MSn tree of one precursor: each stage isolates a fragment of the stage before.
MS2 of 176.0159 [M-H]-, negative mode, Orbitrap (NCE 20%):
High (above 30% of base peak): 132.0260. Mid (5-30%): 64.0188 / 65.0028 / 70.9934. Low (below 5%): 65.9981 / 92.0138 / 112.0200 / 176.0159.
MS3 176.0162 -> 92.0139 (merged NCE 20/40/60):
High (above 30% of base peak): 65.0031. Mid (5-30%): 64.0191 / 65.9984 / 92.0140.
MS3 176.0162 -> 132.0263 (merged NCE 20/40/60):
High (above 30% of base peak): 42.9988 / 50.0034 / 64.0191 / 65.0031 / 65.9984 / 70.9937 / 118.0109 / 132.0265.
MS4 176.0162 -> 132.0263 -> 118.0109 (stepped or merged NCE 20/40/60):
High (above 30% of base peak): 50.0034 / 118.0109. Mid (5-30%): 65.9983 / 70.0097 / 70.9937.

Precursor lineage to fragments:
C6H4F2NO3- -(CH2F2O2)-> C5H2NO-
C6H4F2NO3- -(CO2)-> C5H4F2NO- -(CH2)-> C4H2F2NO-
Formula: C6H5F2NO3
Resolved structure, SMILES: Cc1noc(C(F)F)c1C(=O)O
